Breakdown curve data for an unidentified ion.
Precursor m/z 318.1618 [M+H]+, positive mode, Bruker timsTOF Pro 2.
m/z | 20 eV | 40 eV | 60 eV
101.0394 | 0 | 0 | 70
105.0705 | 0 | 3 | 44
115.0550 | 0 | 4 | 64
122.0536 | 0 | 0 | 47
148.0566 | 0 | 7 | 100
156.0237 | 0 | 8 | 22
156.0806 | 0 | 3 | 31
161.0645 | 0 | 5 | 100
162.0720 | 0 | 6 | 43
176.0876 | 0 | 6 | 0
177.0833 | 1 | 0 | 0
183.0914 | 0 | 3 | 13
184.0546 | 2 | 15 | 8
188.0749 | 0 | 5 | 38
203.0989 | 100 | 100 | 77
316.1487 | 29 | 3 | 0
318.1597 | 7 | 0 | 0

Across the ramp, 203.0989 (C12H12FN2+) is the base peak at the low end and 148.0566 (C9H7FN+) at the high end.
FORMULA: C17H20FN3O2
SMILES: Cc1cnn(-c2ccc(C(C)NC(=O)C3CCCO3)cc2F)c1
NAME: N-{1-[3-fluoro-4-(4-methyl-1H-pyrazol-1-yl)phenyl]ethyl}oxolane-2-carboxamide
